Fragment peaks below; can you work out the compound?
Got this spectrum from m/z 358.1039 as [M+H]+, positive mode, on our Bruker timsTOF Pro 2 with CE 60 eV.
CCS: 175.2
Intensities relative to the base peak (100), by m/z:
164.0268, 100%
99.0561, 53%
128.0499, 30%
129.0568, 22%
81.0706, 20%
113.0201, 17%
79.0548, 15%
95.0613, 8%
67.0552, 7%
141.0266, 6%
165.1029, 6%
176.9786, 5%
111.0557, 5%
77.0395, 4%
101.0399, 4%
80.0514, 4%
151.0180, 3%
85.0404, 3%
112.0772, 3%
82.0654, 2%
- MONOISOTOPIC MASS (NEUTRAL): 357.0959
- Composition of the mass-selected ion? C15H18F2N3O3S+
- Give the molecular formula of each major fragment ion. 113.0201 C6H3F2+; 99.0561 C4H7N2O+; 81.0706 C6H9+
- Identify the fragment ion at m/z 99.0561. C4H7N2O+
- Neutral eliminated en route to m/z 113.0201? C9H15N3O3S
- Candidate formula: C15H17F2N3O3S
- IHD? 8
- Moieties: sulfonamide, benzene ring, aryl fluoride
- Compound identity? 2,5-difluoro-N-[(1S,3R)-3-[(5-methyl-1,3,4-oxadiazol-2-yl)methyl]cyclopentyl]benzene-1-sulfonamide
- Which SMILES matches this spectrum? Fc1ccc(F)cc1S(=O)(=O)NC1CCC(Cc2nnc(C)o2)C1
